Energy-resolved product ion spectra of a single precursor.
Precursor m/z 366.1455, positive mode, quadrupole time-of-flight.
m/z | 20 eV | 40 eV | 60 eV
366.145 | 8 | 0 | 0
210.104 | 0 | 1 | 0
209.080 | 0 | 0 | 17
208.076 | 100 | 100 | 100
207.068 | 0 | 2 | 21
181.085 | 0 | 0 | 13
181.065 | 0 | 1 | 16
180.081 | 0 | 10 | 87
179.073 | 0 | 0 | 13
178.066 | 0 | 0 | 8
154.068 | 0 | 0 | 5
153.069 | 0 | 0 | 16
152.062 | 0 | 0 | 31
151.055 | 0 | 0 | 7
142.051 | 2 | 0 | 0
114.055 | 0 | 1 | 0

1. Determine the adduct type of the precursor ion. [M+H]+
2. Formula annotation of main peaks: 208.076 C14H10NO+; 207.068 C14H9NO+; 180.081 C13H10N+; 179.073 C13H9N+
3. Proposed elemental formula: C20H19N3O4
4. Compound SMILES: N1(CC(=O)NC(c2cccnc2)c2cc3ccccc3o2)CCOCC1=O
5. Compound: N-[(1-benzofuran-2-yl)(pyridin-3-yl)methyl]-2-(3-oxomorpholin-4-yl)acetamide
